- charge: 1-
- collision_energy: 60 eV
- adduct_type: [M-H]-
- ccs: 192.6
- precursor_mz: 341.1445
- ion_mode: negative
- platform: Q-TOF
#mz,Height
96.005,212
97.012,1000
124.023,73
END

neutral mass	342.1514
fragments	124.023 C6H6NS-; 96.005 C5H4S-
formula	C18H22N4OS
groups	amide; pyridine; piperidine; thiazole
smiles	Cc1ccc(N2CCC(NC(=O)c3scnc3C3CC3)CC2)nc1
name	4-cyclopropyl-N-[1-(5-methylpyridin-2-yl)piperidin-4-yl]-1,3-thiazole-5-carboxamide
